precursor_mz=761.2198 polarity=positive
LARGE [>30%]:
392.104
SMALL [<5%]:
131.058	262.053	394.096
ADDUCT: [2M+Na]+
NEUTRAL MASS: 369.1147
FORMULA: C19H19N3O3S
FRAGMENTS: 392.104 C19H19N3NaO3S+
RDBE: 12
SMILES: CC(=O)N1c2ccc(S(=O)(=O)Nc3ccc4[nH]ccc4c3)cc2CC1C
INSTRUMENT: Bruker timsTOF Pro 2
COLLISION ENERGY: stepped 20/40/60 eV
CCS: 268.6
